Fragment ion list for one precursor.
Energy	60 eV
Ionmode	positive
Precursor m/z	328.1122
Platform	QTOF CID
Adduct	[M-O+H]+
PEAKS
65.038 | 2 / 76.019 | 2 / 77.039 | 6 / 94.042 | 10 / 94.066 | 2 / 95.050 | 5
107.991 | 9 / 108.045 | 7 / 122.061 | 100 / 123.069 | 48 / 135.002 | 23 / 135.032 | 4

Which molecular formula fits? C16H22ClNO3S
Any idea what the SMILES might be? CC1CC(C)CN(C(=O)C(C)S(=O)(=O)c2ccccc2Cl)C1
